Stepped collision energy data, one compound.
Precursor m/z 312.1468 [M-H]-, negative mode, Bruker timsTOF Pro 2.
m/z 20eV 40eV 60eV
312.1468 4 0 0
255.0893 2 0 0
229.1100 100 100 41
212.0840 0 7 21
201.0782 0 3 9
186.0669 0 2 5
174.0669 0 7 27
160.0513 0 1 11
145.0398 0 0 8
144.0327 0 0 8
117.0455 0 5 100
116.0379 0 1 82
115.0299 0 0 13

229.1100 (C12H13N4O-) dominates at low energy and 117.0455 (C7H5N2-) at high energy.
Give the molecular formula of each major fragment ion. 229.1100 C12H13N4O-, 212.0840 C12H10N3O-, 174.0669 C9H8N3O-, 160.0513 C8H6N3O-, 117.0455 C7H5N2-, 116.0379 C7H4N2-, 115.0299 C7H3N2-
Formula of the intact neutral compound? C16H19N5O2
Give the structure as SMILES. O=C(NC1CC1)NC1CCN(C(=O)c2cccc3[nH]cnc23)C1
